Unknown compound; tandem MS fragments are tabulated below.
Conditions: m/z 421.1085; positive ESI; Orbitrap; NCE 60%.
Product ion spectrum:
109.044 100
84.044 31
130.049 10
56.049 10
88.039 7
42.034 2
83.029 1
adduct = [M+H]+
neutral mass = 420.1016
fragments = 130.049 C5H8NO3+, 109.044 C7H6F+, 84.044 C4H6NO+
formula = C17H17FN6O4S
smiles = CC(=O)NC(CSc1nc2c(=O)[nH]c(N)nc2n1Cc1ccc(F)cc1)C(=O)O
